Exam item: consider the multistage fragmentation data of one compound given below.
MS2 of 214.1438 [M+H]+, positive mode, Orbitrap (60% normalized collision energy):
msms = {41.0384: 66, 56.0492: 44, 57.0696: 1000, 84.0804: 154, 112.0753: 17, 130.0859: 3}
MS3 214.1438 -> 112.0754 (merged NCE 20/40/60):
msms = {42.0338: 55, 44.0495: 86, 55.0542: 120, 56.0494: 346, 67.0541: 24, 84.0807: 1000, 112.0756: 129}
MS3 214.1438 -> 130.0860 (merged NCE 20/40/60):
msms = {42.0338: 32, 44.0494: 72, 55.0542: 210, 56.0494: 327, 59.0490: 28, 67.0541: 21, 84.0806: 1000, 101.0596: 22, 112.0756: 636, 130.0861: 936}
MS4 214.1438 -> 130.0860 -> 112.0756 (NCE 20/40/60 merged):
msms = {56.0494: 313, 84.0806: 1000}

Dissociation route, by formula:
C11H20NO3+ -(C5H10O2)-> C6H10NO+
C11H20NO3+ -(C5H8O)-> C6H12NO2+ -(H2O)-> C6H10NO+
Give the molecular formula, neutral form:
C11H19NO3
Identify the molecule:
1-(2,2-dimethylpropanoyl)piperidine-3-carboxylic acid
Molecular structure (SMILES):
N1(C(=O)C(C)(C)C)CCCC(C(=O)O)C1
